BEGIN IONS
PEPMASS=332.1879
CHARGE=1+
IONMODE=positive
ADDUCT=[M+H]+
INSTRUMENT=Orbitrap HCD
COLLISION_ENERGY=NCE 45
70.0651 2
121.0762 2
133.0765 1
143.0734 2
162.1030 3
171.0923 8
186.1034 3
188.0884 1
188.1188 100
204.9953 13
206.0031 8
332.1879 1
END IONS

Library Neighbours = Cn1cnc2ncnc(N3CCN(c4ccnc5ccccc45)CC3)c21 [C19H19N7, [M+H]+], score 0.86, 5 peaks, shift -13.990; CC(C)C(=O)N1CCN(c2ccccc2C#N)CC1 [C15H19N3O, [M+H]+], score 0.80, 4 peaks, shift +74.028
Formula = C20H21N5
Fragments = 188.1188 C11H14N3+; 186.1034 C11H12N3+; 171.0923 C11H11N2+; 162.1030 C9H12N3+
Smiles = c1ccc2c(N3CCN(c4ccc(C5CC5)nn4)CC3)ccnc2c1
